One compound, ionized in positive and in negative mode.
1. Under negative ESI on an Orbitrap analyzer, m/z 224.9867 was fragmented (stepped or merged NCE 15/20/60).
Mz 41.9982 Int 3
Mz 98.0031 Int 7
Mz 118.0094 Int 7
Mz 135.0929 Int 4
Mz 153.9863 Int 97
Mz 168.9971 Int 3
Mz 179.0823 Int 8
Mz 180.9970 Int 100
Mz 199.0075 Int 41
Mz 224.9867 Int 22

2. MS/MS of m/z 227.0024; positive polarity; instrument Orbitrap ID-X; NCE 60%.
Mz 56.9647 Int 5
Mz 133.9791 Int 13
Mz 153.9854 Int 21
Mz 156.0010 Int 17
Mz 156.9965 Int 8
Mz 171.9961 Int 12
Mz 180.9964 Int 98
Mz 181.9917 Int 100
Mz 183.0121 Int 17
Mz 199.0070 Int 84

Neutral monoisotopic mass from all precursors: 225.9940 from 224.9867 as [M-H]-, 225.9951 from 227.0024 as [M+H]+.
{"formula": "C9H4ClFN2O2", "fragments": "from the [M-H]- precursor, 180.9970 C8H3ClFN2-", "smiles": "C(=O)(O)c1ncc2cc(Cl)c(F)cc2n1"}
